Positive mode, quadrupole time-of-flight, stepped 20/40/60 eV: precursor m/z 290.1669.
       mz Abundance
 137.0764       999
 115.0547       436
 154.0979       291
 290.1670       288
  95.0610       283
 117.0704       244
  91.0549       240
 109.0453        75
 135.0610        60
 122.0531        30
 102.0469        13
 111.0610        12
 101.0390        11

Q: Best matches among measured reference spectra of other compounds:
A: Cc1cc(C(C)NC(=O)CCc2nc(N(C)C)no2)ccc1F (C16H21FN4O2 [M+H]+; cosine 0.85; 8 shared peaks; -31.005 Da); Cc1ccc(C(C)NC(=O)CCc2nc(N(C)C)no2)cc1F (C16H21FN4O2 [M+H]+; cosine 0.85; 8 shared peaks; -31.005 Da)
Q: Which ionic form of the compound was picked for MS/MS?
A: [M+H]+
Q: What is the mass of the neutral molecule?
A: 289.1590
Q: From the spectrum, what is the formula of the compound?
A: C16H20FN3O
Q: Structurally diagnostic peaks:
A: 109.0453 = fluorobenzyl
Q: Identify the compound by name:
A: N-[1-(3-fluoro-4-methylphenyl)ethyl]-3-(1-methyl-1H-pyrazol-4-yl)propanamide
Q: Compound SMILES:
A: Cc1ccc(C(C)NC(=O)CCc2cnn(C)c2)cc1F
